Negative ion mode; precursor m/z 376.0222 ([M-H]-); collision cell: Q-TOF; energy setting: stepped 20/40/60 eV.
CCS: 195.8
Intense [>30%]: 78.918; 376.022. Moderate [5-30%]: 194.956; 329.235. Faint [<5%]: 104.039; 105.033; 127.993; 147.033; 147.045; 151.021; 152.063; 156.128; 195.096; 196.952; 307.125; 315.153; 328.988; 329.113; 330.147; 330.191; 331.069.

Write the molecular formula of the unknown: C15H13BrFN5O. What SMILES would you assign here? FCCn1cc(Nc2cc(Oc3ccccc3Br)ncn2)cn1.
